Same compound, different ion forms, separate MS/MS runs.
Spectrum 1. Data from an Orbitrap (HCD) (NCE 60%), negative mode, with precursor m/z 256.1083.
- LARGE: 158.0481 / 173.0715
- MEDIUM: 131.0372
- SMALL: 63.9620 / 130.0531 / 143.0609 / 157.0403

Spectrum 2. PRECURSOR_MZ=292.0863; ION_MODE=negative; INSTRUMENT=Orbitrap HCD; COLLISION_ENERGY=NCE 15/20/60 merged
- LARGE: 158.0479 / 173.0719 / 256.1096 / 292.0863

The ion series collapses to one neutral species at 257.1156 from 256.1083 as [M-H]-, 257.1169 from 292.0863 as [M+Cl]-.
{"formula": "C14H15N3O2", "fragments": "from the [M-H]- precursor, 173.0715 C10H9N2O-; 158.0481 C9H6N2O-", "smiles": "Cn1c(=O)ccc2ccc(NC(=O)NC3CC3)cc21"}
